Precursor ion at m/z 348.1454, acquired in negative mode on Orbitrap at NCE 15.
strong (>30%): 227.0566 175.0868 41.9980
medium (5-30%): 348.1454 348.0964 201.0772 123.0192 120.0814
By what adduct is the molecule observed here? [M-H]-. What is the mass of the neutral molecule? 349.1539. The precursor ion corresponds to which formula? C19H18N5O2-. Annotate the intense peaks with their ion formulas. 227.0566 C11H7N4O2-, 175.0868 C10H11N2O-, 41.9980 CNO-. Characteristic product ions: 41.9980 = cyanate. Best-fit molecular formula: C19H19N5O2. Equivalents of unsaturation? 13. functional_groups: urea, benzene ring, pyridine. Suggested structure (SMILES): Cc1ccc(NC(=O)N2CC(c3nc(-c4cccnc4)no3)C2)cc1C.
